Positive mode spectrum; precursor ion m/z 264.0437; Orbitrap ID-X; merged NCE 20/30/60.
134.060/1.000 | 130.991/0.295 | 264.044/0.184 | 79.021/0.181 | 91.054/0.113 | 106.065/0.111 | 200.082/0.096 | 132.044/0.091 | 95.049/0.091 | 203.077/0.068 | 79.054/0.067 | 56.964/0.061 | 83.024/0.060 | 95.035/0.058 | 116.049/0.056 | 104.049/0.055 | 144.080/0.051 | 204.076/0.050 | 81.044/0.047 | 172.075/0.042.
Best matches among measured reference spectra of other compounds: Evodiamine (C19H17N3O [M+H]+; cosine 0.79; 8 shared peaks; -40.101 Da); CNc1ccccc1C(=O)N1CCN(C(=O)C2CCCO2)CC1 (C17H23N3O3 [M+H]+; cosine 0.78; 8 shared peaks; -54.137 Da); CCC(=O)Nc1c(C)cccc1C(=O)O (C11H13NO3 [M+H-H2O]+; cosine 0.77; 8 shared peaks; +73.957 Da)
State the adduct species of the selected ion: [M+H-H2O]+
Formulas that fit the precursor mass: C11H11N3O4S (-0.1 ppm), C7H15F3NO3PS (+2.7 ppm), C10H9FN5O2P (-2.9 ppm), C11H9ClFN5O (-3.5 ppm); 24 CHNOPSFCl formulas within 5 ppm
Composition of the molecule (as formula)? C11H11N3O4S
Top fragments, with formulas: 134.060 C8H8NO+; 132.044 C8H6NO+; 130.991 C3H3N2O2S+; 116.049 C8H6N+; 106.065 C7H8N+; 95.049 C6H7O+; 91.054 C7H7+; 79.054 C6H7+
SMILES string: CN(c1ccccc1C(=O)O)S(=O)(=O)c1cn[nH]c1
